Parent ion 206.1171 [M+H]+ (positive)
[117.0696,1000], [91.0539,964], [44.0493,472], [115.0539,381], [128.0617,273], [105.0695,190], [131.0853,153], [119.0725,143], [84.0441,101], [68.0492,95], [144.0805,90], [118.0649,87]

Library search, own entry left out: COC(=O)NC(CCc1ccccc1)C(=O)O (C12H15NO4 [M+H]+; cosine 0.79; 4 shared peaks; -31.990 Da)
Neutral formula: C12H15NO2
Exercise: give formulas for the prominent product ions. 117.0696 C9H9+; 91.0539 C7H7+; 44.0493 C2H6N+
The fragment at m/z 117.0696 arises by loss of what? C3H7NO2
Present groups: carboxylic acid, secondary amine, benzene ring, piperidine
Connectivity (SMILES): O=C(O)C1CNCC(c2ccccc2)C1
Any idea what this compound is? 5-phenylpiperidine-3-carboxylic acid
Which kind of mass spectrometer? Orbitrap ID-X
Energy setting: 60% (normalized)
